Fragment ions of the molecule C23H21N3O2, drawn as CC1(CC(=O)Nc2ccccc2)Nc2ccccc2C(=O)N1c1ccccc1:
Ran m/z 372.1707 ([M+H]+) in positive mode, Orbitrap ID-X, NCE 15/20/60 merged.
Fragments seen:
103.0541;0.03
118.0650;0.07
120.0443;0.06
130.0287;0.07
130.0650;0.50
144.0443;0.10
158.0600;0.45
160.0756;0.99
176.0706;0.23
186.0549;0.38
235.1230;0.06
237.1022;0.25
261.1020;0.03
279.1128;1.00
372.1686;0.02
